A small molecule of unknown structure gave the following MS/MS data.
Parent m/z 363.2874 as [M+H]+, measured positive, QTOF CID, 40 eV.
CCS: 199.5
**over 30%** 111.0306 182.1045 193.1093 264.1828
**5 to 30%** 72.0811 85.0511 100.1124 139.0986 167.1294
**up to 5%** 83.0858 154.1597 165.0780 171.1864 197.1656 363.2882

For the [M+H]+ case the neutral comes to 363.2874 - 1.0073 = 362.2801 Da.
Tolerance 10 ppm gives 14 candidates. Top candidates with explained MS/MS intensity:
C16H35FN6O2 -1.2 ppm, 22%
C19H34N6O +2.0 ppm, 100%
C17H39N4O2P -2.6 ppm, 22%
C19H42N2S2 +3.3 ppm, 40%
C16H38N6OS -7.3 ppm, 22%
Since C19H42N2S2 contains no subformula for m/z 85.0511, and C19H34N6O yields C2H5N4+, the latter is preferred.
Fragment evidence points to C19H34N6O; deviation +2.0 ppm, 6 rings plus double bonds.
The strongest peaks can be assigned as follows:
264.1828 C13H22N5O+, loss of C6H13N
193.1093 C9H13N4O+, loss of C10H22N2
182.1045 C7H12N5O+, loss of C12H23N
111.0306 C3H3N4O+, loss of C16H32N2
100.1124 C6H14N+, loss of C13H21N5O
Likely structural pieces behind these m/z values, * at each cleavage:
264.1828 *C(C)(C)CNC(=O)Nc1ncn(C2CCCCC2)n1
193.1093 *C(=O)Nc1ncn(C2CCCCC2)n1
182.1045 *n1cnc(NC(=O)NCC(*)(C)C)n1
111.0306 *C(=O)Nc1ncn(*)n1
In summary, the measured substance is CC1CCCN(C(C)(C)CNC(=O)Nc2ncn(C3CCCCC3)n2)C1, of composition C19H34N6O.
Be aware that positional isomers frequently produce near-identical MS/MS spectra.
